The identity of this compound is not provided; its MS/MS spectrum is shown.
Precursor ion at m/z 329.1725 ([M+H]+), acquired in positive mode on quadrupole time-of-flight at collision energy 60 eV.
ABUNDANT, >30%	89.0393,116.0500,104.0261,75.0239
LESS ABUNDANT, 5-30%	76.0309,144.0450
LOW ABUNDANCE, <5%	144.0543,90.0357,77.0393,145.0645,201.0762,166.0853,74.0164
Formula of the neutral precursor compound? C16H20N6O2
Putative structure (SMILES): n1ccn(-c2ccc(C(=O)N3CCN(C(=O)NCC)CC3)cc2)n1
Molecule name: N-ethyl-4-[4-(1H-1,2,3-triazol-1-yl)benzoyl]piperazine-1-carboxamide
